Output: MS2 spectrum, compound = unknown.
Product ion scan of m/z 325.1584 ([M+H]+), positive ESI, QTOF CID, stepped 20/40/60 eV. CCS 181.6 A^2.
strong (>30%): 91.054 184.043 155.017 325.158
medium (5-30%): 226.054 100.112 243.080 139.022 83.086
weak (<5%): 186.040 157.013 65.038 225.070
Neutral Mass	324.1508
Precursor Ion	C16H25N2O3S+
Fragments	184.043 C8H10NO2S+; 155.017 C7H7O2S+; 91.054 C7H7+
Formula	C16H24N2O3S
Rdbe	6
Groups	amide; sulfonamide; benzene ring
Smiles	C1CCCC(NC(=O)CCNS(=O)(=O)c2ccc(C)cc2)C1
Name	N-cyclohexyl-3-(4-methylbenzenesulfonamido)propanamide
